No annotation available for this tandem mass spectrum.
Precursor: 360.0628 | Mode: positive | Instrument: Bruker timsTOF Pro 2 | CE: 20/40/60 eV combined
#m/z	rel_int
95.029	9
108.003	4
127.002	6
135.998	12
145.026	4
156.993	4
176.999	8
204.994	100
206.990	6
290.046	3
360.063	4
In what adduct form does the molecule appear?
[M+H]+
Identify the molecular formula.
C14H12F3N3O3S
Which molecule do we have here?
3-(1,2,4-oxadiazol-3-yl)-4-{4-[(trifluoromethyl)sulfanyl]benzoyl}morpholine
Top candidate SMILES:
O=C(c1ccc(SC(F)(F)F)cc1)N1CCOCC1c1ncon1
